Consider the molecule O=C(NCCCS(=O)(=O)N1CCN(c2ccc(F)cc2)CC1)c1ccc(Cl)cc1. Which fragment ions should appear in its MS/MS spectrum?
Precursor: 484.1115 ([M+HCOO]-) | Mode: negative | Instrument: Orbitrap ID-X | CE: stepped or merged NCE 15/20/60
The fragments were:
s (above 30% of base peak): 64.970,154.006,438.106. m (5-30%): 44.998,63.962,210.032,243.060,257.999. w (below 5%): 67.030,179.098.
